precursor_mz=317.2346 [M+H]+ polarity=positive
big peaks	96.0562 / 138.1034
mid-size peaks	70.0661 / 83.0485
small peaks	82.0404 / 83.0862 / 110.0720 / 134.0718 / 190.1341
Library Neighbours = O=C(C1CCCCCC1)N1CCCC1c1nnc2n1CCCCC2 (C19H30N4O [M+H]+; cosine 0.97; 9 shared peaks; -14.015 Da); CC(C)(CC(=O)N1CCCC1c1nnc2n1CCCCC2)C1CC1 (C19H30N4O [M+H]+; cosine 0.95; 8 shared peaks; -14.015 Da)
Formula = C18H28N4O
Precursor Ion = C18H29N4O+
Diagnostic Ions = 70.0661 = pyrrolinium (proline/pyrrolidine immonium)
Smiles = CC1(C)CC(C(=O)N2CCCC2c2nnc3n2CCCCC3)C1
Name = 1-(3,3-dimethylcyclobutanecarbonyl)-2-{5H,6H,7H,8H,9H-[1,2,4]triazolo[4,3-a]azepin-3-yl}pyrrolidine
Instrument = Bruker timsTOF Pro 2
Collision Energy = 60 eV
Ccs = 180.3
